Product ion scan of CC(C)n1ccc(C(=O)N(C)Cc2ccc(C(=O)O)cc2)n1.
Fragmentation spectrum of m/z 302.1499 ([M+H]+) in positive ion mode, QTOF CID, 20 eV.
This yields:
135.045:92%
137.072:100%
148.076:24%
203.083:14%
229.062:14%
245.129:48%
271.109:23%
302.151:49%
